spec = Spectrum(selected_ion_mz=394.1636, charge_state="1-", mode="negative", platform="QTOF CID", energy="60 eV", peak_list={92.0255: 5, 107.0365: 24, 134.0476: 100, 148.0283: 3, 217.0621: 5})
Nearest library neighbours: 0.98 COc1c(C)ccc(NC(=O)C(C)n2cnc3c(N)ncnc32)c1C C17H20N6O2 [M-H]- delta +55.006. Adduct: [M-H]-. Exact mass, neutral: 395.1706. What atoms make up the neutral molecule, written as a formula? C19H21N7O3. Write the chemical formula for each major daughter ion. 217.0621 C11H9N2O3-, 134.0476 C5H4N5-. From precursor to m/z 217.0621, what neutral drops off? C8H11N5. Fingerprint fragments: 134.0476 = deprotonated adenine. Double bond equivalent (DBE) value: 13. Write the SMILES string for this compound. COc1cc(NC(=O)C(C)n2cnc3c(N)ncnc32)ccc1N1CCCC1=O.
